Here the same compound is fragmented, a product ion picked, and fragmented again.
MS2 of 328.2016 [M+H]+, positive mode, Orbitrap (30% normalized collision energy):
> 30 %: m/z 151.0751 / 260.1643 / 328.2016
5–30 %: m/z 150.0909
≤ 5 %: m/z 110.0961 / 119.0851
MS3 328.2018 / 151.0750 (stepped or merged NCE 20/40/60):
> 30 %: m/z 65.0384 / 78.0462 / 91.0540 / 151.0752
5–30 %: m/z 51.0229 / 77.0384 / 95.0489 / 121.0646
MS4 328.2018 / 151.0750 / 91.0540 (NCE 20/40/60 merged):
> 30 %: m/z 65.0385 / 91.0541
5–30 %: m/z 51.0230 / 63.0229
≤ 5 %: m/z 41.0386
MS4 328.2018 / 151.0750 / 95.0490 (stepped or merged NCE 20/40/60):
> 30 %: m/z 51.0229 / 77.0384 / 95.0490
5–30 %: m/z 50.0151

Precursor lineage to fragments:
C19H26N3O2+, minus C10H15N3 gives C9H11O2+, minus C2H4O2 gives C7H7+
C19H26N3O2+, minus C10H15N3 gives C9H11O2+, minus C3H4O gives C6H7O+
{"formula": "C19H25N3O2", "smiles": "c1c(CN2C3CCC2CC(n2cccn2)C3)cc(OC)cc1OC"}
